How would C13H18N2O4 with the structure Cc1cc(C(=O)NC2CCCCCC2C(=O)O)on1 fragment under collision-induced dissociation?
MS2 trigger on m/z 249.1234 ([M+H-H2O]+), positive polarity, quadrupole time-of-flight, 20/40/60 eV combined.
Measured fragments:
LARGE, >30%: 95.0855, 123.0808 | MEDIUM, 5-30%: 67.0544, 79.0538, 91.0542, 93.0705 | SMALL, <5%: 77.0381, 82.0286
Collision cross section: 158.1
